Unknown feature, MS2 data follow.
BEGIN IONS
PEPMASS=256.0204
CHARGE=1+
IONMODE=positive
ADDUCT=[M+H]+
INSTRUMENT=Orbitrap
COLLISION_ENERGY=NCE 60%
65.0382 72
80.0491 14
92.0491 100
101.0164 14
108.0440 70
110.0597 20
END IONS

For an [M+H]+ ion, the uncharged species has mass 256.0204 - 1.0073 = 255.0131 Da.
Filtering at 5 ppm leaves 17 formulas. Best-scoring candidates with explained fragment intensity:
C7H11FNO4PS +0.3 ppm, 100%
C9H9N3O2S2 -1.9 ppm, 100%
C6H7F2N3O4S +2.3 ppm, 100%
C11H10ClNO2S +4.1 ppm, 95%
C10H10NO3PS +4.8 ppm, 95%
Equal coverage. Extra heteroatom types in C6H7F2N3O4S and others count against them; C9H9N3O2S2 stands (-1.9 ppm, RDBE 7).
Fragment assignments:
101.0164 C3H5N2S+, loss of C6H5NO2S
92.0491 C6H6N+, loss of C3H4N2O2S2
Portions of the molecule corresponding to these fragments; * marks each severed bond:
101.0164 *Nc1nccs1
92.0491 *c1ccc(N)cc1
Output: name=sulfathiazole; formula=C9H9N3O2S2; smiles=Nc1ccc(S(=O)(=O)Nc2nccs2)cc1
